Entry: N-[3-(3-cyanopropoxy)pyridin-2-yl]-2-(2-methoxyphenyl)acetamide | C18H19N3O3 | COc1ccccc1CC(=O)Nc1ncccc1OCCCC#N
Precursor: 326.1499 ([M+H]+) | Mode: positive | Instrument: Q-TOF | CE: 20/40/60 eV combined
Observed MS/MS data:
peaks <- data.frame(mz = c(82.053, 91.055, 93.045, 93.071, 94.029, 110.048, 111.056, 121.065, 178.098, 308.140, 326.151),
  intensity = c(2, 31, 5, 3, 4, 18, 39, 26, 100, 3, 88),
  label = c("C4H6N2+", "C7H7+", "C5H5N2+", "C7H9+", "C5H4NO+", "C5H6N2O+", "C5H7N2O+", "C8H9O+", "C9H12N3O+", "C18H18N3O2+", "C18H20N3O3+"))
CCS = 171.3
